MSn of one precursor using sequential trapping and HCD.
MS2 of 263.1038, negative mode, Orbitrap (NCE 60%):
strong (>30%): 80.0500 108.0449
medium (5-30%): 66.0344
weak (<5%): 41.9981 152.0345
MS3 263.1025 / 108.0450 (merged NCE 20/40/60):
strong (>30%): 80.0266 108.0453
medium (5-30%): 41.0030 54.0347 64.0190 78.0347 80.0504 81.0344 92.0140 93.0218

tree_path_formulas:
C13H15N2O4-, minus C7H9NO3 gives C6H6NO-
{"adduct": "[M-H]-", "formula": "C13H16N2O4", "smiles": "Cn1ccc(C(=O)N2CCCC(C(=O)O)C2)cc1=O"}
